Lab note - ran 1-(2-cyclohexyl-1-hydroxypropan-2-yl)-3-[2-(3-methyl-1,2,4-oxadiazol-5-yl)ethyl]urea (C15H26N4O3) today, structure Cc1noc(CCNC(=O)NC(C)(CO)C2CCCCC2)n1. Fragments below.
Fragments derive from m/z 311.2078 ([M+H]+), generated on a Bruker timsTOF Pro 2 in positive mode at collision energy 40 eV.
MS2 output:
79.055|3% (C6H7+), 81.071|15% (C6H9+), 98.024|3% (C4H4NO2+), 99.056|100% (C4H7N2O+), 111.056|12% (C5H7N2O+), 123.117|7% (C9H15+), 128.082|19% (C5H10N3O+), 154.062|34% (C6H8N3O2+)
